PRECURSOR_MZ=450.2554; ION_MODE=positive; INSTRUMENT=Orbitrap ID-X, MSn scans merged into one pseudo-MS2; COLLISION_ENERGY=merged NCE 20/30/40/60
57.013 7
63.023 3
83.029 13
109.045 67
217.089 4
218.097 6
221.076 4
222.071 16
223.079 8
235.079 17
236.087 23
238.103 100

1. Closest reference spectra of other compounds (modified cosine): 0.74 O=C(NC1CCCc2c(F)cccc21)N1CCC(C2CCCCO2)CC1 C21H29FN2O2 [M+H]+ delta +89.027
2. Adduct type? [M+H]+
3. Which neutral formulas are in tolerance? C16H37F2N5O5S (-0.5 ppm), C21H40ClN3O3S (+0.5 ppm), C27H32FN3O2 (+0.6 ppm), C25H37FNO3P (-3.1 ppm); 47 CHNOPSFCl formulas within 5 ppm
4. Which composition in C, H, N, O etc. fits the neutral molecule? C27H32FN3O2
5. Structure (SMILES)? O=C(NCC1CCCO1)C1CCN(Cc2cc3ccccc3n2Cc2ccc(F)cc2)CC1
6. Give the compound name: 1-({1-[(4-FLUOROPHENYL)METHYL]-1H-INDOL-2-YL}METHYL)-N-[(OXOLAN-2-YL)METHYL]PIPERIDINE-4-CARBOXAMIDE
